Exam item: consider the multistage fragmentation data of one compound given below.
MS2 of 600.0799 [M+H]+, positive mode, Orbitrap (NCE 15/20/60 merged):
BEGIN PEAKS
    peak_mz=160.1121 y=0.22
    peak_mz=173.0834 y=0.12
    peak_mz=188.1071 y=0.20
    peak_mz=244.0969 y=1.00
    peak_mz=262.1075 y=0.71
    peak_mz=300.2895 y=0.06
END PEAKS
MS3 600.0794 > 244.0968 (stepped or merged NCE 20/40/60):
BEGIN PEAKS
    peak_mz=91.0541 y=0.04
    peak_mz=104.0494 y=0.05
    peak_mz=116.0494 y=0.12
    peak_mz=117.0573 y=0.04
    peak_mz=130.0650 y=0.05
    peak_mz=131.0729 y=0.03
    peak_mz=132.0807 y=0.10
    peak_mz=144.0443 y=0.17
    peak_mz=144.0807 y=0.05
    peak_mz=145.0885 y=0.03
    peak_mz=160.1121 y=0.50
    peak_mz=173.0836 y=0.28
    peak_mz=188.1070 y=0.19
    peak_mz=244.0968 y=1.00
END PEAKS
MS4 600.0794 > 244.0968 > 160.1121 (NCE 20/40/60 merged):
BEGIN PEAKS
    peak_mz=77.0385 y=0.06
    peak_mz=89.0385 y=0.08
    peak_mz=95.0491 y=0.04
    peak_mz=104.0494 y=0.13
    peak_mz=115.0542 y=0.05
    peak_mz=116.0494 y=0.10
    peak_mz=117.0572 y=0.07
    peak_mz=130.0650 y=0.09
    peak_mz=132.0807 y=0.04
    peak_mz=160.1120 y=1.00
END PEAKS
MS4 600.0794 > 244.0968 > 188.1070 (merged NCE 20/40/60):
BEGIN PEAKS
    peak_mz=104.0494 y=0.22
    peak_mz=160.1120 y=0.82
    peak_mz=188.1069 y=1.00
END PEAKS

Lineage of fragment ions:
C27H27BrN3O6S+ -(C13H13BrN2O3S)-> C14H14NO3+ -(C3O3)-> C11H14N+
C27H27BrN3O6S+ -(C13H13BrN2O3S)-> C14H14NO3+ -(C2O2)-> C12H14NO+
Question: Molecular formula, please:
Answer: C27H26BrN3O6S
Question: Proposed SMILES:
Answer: CCN(CC)c1ccc2cc(C(=O)N3CCN(C(=O)C4=Cc5c(Br)cccc5S4(=O)=O)CC3)c(=O)oc2c1
Question: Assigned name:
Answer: STAT3-IN-3
